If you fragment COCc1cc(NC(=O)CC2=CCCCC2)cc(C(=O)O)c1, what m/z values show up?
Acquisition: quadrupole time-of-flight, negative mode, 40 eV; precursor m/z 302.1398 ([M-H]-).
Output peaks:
over 30%:
136.077
5 to 30%:
106.067	146.061	176.072
up to 5%:
103.043	258.151
CCS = 179.7
